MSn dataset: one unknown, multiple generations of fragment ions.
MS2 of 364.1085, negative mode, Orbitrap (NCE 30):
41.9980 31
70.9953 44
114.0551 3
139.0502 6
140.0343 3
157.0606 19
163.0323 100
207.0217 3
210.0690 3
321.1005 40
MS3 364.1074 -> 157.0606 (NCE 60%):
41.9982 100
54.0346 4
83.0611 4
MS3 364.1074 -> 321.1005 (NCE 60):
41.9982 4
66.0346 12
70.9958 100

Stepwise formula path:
C15H18N5O4S- -(CHNO)-> C14H17N4O3S-
1. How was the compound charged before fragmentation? [M-H]-
2. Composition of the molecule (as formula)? C15H19N5O4S
3. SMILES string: Cc1nc(-n2cccc2)sc1C(=O)NC(CCCNC(N)=O)C(=O)O
4. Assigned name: EiM08-09953
